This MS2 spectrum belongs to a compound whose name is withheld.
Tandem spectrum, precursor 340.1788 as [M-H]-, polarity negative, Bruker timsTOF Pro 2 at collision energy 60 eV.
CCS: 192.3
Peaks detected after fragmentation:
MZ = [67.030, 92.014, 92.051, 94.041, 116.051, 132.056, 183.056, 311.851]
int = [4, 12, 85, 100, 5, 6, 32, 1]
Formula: C18H23N5O2
Smiles: O=C(Nc1ccccc1)c1ccc(NCCN2CCOCC2C)nn1
